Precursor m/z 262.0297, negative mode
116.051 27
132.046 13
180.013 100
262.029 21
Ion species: [M-H]-. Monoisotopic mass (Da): 263.0365. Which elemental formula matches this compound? C11H9N3O3S. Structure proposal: Cc1cc(C#N)ccc1S(=O)(=O)Nc1ccon1. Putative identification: 4-cyano-2-methyl-N-(1,2-oxazol-3-yl)benzene-1-sulfonamide. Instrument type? Bruker timsTOF Pro 2. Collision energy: 20 eV. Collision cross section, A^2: 151.7.
